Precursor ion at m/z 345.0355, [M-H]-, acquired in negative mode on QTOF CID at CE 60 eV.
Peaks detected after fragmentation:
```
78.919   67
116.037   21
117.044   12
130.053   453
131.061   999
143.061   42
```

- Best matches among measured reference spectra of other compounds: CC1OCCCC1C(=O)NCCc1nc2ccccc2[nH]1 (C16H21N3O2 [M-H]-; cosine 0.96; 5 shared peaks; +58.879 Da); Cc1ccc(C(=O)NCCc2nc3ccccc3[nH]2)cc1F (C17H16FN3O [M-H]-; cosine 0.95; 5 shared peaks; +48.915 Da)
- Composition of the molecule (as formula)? C15H15BrN4O
- Main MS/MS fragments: 143.061 C9H7N2-, 131.061 C8H7N2-, 130.053 C8H6N2-, 78.919 Br-
- Present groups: amide, benzene ring, imidazole, aryl bromide
- Can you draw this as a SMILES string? Cn1cc(Br)cc1C(=O)NCCc1nc2ccccc2[nH]1
